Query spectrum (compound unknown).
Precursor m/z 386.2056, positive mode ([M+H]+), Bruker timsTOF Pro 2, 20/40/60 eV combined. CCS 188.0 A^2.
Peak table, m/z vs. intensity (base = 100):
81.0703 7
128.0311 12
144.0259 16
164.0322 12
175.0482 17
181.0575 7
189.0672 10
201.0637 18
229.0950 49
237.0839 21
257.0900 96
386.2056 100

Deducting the [M+H]+ adduct from the precursor gives 386.2056 - 1.0073 = 385.1983 Da.
62 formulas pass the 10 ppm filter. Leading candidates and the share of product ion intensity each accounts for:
C14H32N3O7P +1.4 ppm, 100%
C19H26F3N3O2 +1.6 ppm, 100%
C15H28N7O3P -2.1 ppm, 100%
C17H23N9O2 +2.2 ppm, 100%
C17H31N5OS2 +3.4 ppm, 100%
On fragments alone C19H26F3N3O2 and C17H23N9O2 are a draw. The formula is C19H26F3N3O2 (+1.6 ppm, RDBE 7).
Here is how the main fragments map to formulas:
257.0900 C12H12F3N2O+, loss of C7H15NO
237.0839 C12H11F2N2O+, loss of C7H16FNO
229.0950 C11H12F3N2+, loss of C8H15NO2
201.0637 C9H8F3N2+, loss of C10H19NO2
175.0482 C7H6F3N2+, loss of C12H21NO2
Rough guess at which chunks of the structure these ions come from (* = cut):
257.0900 *C(=O)C1CCCN(c2ncccc2C(F)(F)F)C1
229.0950 *C1CCCN(c2ncccc2C(F)(F)F)C1
Hence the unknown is COC1CCCCC1NC(=O)C1CCCN(c2ncccc2C(F)(F)F)C1, corresponding to C19H26F3N3O2.
